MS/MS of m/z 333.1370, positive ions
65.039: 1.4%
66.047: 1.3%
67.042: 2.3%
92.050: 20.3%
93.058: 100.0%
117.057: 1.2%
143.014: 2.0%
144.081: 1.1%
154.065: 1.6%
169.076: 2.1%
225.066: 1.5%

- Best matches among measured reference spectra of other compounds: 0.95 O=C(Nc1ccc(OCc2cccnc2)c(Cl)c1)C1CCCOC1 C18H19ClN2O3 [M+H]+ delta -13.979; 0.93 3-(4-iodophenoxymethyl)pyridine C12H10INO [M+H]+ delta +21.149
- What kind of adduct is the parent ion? [M+H]+
- Based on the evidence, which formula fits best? C18H21ClN2O2
- Deduce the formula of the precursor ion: C18H22ClN2O2+
- Give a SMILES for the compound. CC(C)(C)CC(=O)Nc1ccc(OCc2cccnc2)c(Cl)c1
- Instrument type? Bruker timsTOF Pro 2
- Collision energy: 60 eV
- CCS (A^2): 174.8
